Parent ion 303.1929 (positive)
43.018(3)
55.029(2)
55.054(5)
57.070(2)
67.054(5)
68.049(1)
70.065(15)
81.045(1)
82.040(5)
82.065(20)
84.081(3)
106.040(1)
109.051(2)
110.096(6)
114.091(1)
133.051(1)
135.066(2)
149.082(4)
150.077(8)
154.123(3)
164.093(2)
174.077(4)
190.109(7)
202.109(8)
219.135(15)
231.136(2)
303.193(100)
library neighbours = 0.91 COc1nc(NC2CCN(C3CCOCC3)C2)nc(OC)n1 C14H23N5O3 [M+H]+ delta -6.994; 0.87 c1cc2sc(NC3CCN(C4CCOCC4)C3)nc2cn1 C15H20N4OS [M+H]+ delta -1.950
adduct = [M+H]+
neutral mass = 302.1855
formula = C15H22N6O
precursor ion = C15H23N6O+
fragments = 219.135 C10H15N6+; 82.065 C5H8N+; 70.065 C4H8N+
smiles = C1CC(N2CCC(Nc3nccn4c(C)nnc34)C2)CCO1
instrument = Orbitrap ID-X, MSn scans merged into one pseudo-MS2
collision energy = stepped or merged NCE 20/40/45/60
